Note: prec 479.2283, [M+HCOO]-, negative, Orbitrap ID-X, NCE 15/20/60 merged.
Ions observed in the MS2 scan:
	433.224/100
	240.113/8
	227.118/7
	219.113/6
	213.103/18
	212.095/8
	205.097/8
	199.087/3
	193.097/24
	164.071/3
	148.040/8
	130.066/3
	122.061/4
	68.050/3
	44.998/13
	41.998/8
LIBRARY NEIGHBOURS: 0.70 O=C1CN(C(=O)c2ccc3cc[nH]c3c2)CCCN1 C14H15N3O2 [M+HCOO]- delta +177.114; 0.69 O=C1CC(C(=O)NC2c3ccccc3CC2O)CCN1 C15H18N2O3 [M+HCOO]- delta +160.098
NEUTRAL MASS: 434.2318
CANDIDATE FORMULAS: C15H36FN4O7P (-1.1 ppm), C23H37F3S2 (+2.8 ppm), C23H32F2N4S (-3.4 ppm), C17H31F5N4O3 (-3.5 ppm), C25H30N4O3 (-3.9 ppm); 53 CHNOPSFCl formulas within 5 ppm
FORMULA: C25H30N4O3
FRAGMENTS: 433.224 C25H29N4O3-; 213.103 C13H13N2O-; 193.097 C10H13N2O2-
NEUTRAL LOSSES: CH2O2 (formic acid from the adduct) to 433.224
CLASS: Organic acids and derivatives > Carboxylic acids and derivatives
GROUPS: amide; lactam; methoxy; tertiary amine; benzene ring; piperidine
SMILES: COc1cccc(CNC(=O)CN2CCC3(CC2)N=C(c2ccc(C)c(C)c2)C(=O)N3)c1
